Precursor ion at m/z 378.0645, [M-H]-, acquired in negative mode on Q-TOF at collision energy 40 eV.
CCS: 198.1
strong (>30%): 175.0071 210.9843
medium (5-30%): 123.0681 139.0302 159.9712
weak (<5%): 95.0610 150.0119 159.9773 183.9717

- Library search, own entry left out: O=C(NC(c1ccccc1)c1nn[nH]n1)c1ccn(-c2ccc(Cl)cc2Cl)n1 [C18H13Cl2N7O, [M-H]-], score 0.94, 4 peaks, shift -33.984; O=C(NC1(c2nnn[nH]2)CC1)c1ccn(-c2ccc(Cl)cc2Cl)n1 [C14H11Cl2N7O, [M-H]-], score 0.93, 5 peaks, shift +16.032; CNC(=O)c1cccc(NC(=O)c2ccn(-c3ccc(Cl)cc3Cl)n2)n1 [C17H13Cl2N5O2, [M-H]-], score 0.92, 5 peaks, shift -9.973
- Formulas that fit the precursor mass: C15H15Cl2N7O (+0.7 ppm), C20H14ClN3O3 (-1.6 ppm), C14H14F4N3O3P (+2.3 ppm), C18H19ClNO4P (-5.9 ppm); 145 CHNOPSFCl formulas within 10 ppm
- Which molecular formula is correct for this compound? C15H15Cl2N7O
- Neutral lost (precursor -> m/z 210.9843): C6H9N5O
- Structural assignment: CCCC(NC(=O)c1ccn(-c2ccc(Cl)cc2Cl)n1)c1nnn[nH]1
- Which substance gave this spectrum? 1-(2,4-dichlorophenyl)-N-[1-(1H-1,2,3,4-tetrazol-5-yl)butyl]-1H-pyrazole-3-carboxamide
